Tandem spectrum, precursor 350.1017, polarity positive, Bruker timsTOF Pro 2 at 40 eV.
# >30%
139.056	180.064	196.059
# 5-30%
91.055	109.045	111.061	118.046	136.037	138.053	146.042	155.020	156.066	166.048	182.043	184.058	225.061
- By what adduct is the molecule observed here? [M+H]+
- Monoisotopic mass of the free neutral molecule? 349.0937
- Precursor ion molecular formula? C15H16F4NO4+
- Base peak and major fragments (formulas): 225.061 C8H10F3NO3+; 196.059 C7H9F3NO2+; 182.043 C6H7F3NO2+; 180.064 C7H9F3NO+; 139.056 C8H8FO+; 111.061 C7H8F+; 109.045 C4H7F2O+; 91.055 C7H7+
- Can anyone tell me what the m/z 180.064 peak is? C7H9F3NO+
- Neutral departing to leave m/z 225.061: C7H6FO
- Formula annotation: C15H15F4NO4
- Note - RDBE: 7
- Structural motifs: carboxylic acid, amide, benzene ring, pyrrolidine, trifluoromethyl, aryl fluoride
- Structural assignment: Cc1ccc(F)c(OCC(=O)N2CCC(C(=O)O)(C(F)(F)F)C2)c1
- Compound: 1-[2-(2-fluoro-5-methylphenoxy)acetyl]-3-(trifluoromethyl)pyrrolidine-3-carboxylic acid
